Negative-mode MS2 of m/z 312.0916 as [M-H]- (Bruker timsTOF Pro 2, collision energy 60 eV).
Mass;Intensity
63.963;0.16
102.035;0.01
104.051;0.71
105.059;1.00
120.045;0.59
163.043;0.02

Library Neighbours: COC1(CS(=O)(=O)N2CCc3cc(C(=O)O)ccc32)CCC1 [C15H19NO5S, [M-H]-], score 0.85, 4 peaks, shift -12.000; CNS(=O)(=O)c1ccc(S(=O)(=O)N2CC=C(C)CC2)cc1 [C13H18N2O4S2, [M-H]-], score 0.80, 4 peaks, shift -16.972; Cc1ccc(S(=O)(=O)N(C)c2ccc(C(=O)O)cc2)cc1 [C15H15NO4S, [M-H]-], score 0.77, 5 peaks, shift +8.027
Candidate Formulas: C14H19NO5S (+1.5 ppm), C8H20N5O4PS (+4.8 ppm), C12H13F6N3 (-8.0 ppm); 45 CHNOPSFCl formulas within 10 ppm
Formula: C14H19NO5S
Name: 4-[N-methyl(oxan-2-yl)methanesulfonamido]benzoic acid
Smiles: CN(c1ccc(C(=O)O)cc1)S(=O)(=O)CC1CCCCO1
